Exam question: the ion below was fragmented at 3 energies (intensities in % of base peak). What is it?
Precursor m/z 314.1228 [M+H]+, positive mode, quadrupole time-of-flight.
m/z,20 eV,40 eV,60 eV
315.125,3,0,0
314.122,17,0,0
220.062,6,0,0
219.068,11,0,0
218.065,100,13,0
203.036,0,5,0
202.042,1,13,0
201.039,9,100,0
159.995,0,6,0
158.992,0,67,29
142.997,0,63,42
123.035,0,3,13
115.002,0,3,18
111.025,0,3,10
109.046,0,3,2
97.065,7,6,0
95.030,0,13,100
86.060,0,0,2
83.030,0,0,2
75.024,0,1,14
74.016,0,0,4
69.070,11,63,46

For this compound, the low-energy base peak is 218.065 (C9H13FNO2S+) and the high-energy base peak is 95.030 (C6H4F+).
{"fragments": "218.065 C9H13FNO2S+, 201.039 C9H10FO2S+, 158.992 C6H4FO2S+, 142.997 C6H4FOS+, 123.035 C3H9NO2S+, 115.002 C5H4FS+, 95.030 C6H4F+, 69.070 C5H9+", "formula": "C15H20FNO3S", "smiles": "O=C(NCCCS(=O)(=O)c1ccccc1F)C1CCCC1"}
